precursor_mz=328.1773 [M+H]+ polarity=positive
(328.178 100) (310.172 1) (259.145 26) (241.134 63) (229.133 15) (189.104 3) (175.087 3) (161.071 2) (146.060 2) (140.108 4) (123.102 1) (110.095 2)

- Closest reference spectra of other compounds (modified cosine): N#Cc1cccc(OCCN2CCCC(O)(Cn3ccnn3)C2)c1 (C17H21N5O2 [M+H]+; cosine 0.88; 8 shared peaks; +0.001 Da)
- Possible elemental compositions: C11H27Cl2N7 (-1.5 ppm), C17H21N5O2 (+1.5 ppm), C14H25ClF3N3 (+3.4 ppm), C14H27F2NO3S (+6.3 ppm); 30 CHNOPSFCl formulas within 10 ppm
- Formula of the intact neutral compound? C17H21N5O2
- Parent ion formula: C17H22N5O2+
- Canonical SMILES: N#Cc1ccccc1OCCN1CCCC(O)(Cn2ccnn2)C1
- Instrument: Bruker timsTOF Pro 2
- Collision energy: 20 eV
- Collision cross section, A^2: 174.1
